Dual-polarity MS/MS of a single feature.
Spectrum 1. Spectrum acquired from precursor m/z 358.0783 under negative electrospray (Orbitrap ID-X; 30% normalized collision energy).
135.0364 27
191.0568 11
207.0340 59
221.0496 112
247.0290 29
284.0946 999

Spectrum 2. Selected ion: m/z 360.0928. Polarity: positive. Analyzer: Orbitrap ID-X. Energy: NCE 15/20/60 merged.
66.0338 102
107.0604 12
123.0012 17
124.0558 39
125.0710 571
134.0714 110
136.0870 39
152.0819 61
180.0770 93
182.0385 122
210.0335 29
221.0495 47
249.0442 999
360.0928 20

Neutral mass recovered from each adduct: 359.0856 from 358.0783 as [M-H]-; 359.0855 from 360.0928 as [M+H]+.
1. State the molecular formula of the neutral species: C16H14FN5O2S
2. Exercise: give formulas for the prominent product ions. from the [M+H]+ precursor, 249.0442 C10H9N4O2S+, 221.0495 C9H9N4OS+, 124.0558 C7H7FN+
3. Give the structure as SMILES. C(=O)(CSc1nc2nc(C)c(C)nc2c(=O)[nH]1)Nc1ccc(F)cc1
